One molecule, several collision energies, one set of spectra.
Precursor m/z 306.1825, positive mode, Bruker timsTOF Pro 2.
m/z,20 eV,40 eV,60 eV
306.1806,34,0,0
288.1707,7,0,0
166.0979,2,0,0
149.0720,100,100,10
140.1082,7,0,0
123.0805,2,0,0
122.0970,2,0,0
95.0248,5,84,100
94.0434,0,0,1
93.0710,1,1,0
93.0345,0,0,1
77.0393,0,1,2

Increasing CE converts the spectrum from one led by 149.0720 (C8H9N2O+) to one led by 95.0248 (C4H3N2O+).
Which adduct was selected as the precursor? [M+H]+. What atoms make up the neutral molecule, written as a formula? C16H23N3O3. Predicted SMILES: O=C(NC1CC(O)C12CCOCC2)c1cnn(CC2CC2)c1. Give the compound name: 1-(cyclopropylmethyl)-N-[(1R,3R)-3-hydroxy-7-oxaspiro[3.5]nonan-1-yl]-1H-pyrazole-4-carboxamide.
